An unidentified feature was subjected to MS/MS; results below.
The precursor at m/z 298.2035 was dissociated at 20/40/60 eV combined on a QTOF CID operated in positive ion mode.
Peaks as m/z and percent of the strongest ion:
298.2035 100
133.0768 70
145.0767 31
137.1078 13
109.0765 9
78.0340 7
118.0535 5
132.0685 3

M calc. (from [M+H]+): 298.2035 - 1.0073 = 297.1962 Da
Within 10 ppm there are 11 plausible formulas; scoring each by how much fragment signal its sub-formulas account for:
C14H24FN5O -0.9 ppm, 78%
C17H23N5 +3.0 ppm, 100%
C16H28ClN3 -3.2 ppm, 21%
C12H29FN3O2P -6.5 ppm, 6%
C14H27N5S -8.4 ppm, 78%
Consensus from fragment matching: C17H23N5 (+3.0 ppm error, RDBE 9).
Working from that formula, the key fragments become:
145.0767 C9H9N2+, loss of C8H15N3
137.1078 C8H13N2+, loss of C9H11N3
133.0768 C8H9N2+, loss of C9H15N3
109.0765 C6H9N2+, loss of C11H15N3
78.0340 C5H4N+, loss of C12H20N4
Answer: C17H23N5, CCn1nc(C)c(CNCc2c(C)nc3ccccn23)c1C
